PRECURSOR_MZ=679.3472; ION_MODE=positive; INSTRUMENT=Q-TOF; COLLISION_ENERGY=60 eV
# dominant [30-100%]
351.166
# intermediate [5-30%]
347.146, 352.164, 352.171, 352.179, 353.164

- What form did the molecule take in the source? [2M+Na]+
- Theoretical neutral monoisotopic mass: 328.1787
- Assigned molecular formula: C19H24N2O3
